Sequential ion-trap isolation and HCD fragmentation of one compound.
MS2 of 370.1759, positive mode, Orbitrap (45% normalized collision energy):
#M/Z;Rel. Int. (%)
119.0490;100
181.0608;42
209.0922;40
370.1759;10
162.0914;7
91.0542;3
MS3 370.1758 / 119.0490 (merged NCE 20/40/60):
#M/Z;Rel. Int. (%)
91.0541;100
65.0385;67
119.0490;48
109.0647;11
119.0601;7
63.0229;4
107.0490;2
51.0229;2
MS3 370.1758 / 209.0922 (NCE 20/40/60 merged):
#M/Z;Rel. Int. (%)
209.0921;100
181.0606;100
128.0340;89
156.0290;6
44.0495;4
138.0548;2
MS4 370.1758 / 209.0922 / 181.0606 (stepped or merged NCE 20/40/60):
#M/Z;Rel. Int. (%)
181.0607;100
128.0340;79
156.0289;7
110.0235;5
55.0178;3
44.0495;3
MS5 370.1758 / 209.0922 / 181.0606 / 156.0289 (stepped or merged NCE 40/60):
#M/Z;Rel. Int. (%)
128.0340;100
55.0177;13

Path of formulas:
C20H24N3O4+, minus C12H17N3O3 gives C8H7O+
C20H24N3O4+, minus C10H11NO gives C10H13N2O3+, minus C2H4 gives C8H9N2O3+
adduct: [M+H]+
formula: C20H23N3O4
smiles: O(CC)c1cn2c(cc1=O)C(=O)N(CCNC(=O)c1ccccc1C)CC2
